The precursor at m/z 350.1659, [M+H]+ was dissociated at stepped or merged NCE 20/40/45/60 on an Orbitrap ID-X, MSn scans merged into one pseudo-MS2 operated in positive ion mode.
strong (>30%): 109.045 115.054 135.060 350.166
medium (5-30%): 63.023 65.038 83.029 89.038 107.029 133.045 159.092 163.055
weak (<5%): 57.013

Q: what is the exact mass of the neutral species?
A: 349.1590
Q: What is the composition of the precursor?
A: C21H21FN3O+
Q: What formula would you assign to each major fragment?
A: 135.060 C9H8F+, 133.045 C9H6F+, 115.054 C9H7+, 109.045 C7H6F+, 89.038 C7H5+
Q: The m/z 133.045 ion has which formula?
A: C9H6F+
Q: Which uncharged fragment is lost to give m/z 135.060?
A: C12H13N3O
Q: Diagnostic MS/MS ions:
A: 109.045 = fluorobenzyl
Q: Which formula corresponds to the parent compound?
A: C21H20FN3O
Q: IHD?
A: 13
Q: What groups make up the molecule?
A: amide; benzene ring; imidazole; aryl fluoride
Q: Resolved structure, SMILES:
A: C1CC1(C(=O)N1CC(n2c(C)nc3ccccc32)C1)c1ccc(F)cc1
